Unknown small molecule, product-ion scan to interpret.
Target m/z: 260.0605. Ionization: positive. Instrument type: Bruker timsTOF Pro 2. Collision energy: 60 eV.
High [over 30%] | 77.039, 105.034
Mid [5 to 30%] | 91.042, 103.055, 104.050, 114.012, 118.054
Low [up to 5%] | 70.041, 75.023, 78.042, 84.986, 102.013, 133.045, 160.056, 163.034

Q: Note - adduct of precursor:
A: [M+H]+
Q: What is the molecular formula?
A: C11H9N5OS
Q: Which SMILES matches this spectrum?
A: c1ccc(-c2nnc(CSc3nnc[nH]3)o2)cc1
